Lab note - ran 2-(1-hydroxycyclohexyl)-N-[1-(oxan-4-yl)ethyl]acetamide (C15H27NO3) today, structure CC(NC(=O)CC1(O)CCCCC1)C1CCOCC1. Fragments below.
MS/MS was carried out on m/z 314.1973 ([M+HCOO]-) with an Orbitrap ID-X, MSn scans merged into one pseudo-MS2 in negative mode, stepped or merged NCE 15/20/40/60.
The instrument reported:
strong (>30%): 44.9979 170.1186
medium (5-30%): 58.0297 268.1919
weak (<5%): 41.0031 41.9984 314.1976
